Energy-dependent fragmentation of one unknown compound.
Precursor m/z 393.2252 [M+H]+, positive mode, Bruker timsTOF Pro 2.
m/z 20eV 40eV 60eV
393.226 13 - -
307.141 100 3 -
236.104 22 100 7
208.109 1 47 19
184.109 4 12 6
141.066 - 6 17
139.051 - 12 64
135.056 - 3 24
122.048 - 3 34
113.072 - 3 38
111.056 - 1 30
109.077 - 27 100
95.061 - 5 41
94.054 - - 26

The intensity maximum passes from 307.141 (C14H19N4O4+) at low energy to 109.077 (C6H9N2+) at high energy.
Q: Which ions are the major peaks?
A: 307.141 C14H19N4O4+, 236.104 C11H14N3O3+, 208.109 C10H14N3O2+, 184.109 C8H14N3O2+, 141.066 C6H9N2O2+, 139.051 C6H7N2O2+, 135.056 C7H7N2O+, 113.072 C5H9N2O+
Q: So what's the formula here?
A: C18H28N6O4
Q: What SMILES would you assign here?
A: CCN1C(=O)COC(C(=O)N(C)CC(=O)N2CCNCC2)C1c1cnn(C)c1
